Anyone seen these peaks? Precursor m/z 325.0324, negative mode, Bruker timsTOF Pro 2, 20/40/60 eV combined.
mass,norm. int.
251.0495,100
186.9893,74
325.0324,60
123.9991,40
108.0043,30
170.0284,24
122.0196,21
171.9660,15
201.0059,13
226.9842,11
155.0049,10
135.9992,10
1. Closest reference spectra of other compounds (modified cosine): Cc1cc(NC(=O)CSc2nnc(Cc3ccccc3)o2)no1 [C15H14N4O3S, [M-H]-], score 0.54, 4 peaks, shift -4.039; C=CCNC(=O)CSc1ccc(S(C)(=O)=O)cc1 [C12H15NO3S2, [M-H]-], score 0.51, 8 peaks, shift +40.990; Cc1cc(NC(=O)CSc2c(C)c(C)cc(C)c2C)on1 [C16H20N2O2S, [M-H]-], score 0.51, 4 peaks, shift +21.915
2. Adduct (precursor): [M-H]-
3. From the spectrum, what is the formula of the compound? C13H14N2O4S2
4. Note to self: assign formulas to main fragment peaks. 186.9893 C7H7O2S2-, 123.9991 C6H4OS-, 108.0043 C6H4S-
5. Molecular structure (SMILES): Cc1cc(NC(=O)CSc2ccc(S(C)(=O)=O)cc2)on1
